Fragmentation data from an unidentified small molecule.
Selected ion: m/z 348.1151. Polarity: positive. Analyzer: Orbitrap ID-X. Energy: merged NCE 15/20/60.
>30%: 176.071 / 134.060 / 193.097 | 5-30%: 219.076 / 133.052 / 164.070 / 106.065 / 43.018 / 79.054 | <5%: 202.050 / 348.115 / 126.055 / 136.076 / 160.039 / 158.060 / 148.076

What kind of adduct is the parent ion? [M+H]+. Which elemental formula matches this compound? C17H15F2N3O3. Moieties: urea, benzene ring, furan, aryl fluoride. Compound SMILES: c1(C)noc(C)c1-c1ccc(CNC(=O)Nc2c(F)cccc2F)o1.
